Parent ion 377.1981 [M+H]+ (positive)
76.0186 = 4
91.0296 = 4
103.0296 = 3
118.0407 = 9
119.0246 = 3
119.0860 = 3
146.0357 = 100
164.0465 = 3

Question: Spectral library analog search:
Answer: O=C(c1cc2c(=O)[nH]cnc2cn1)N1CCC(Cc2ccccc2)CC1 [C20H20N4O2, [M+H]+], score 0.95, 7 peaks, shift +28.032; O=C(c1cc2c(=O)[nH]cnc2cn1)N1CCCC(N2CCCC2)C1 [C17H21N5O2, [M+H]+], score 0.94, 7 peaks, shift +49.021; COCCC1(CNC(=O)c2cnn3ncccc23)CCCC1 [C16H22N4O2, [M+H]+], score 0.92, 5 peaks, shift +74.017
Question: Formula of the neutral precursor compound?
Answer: C22H24N4O2
Question: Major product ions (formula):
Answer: 146.0357 C7H4N3O+, 119.0860 C9H11+, 118.0407 C6H4N3+
Question: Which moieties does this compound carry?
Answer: amide, benzene ring, pyridine, piperidine, pyrimidine
Question: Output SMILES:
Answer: Cc1ccc(CC2CCN(C(=O)c3cc4c(=O)[nH]cnc4cn3)CC2)cc1C
Question: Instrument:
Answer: Bruker timsTOF Pro 2
Question: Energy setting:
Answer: 60 eV
Question: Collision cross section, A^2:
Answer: 199.3
